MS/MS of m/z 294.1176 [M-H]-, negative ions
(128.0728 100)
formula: C15H21NO3S
fragments: 128.0728 C6H10NO2-
smiles: Cc1ccc(CCCC(=O)N2CCCCC2C(=O)O)s1
instrument: Bruker timsTOF Pro 2
collision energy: 60 eV
ccs: 175.2
